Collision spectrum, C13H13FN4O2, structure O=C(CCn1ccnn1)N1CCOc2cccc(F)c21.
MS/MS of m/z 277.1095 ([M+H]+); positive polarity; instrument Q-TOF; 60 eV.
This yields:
77.039: 21; 83.030: 76; 90.034: 6; 91.018: 14; 95.030: 14; 97.046: 20; 104.050: 12; 106.029: 12;
108.026: 5; 109.046: 9; 110.041: 6; 111.025: 38; 118.030: 11; 124.057: 43; 125.041: 36; 132.046: 23;
135.049: 6; 137.028: 7; 138.036: 100; 152.052: 96
CCS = 162.7
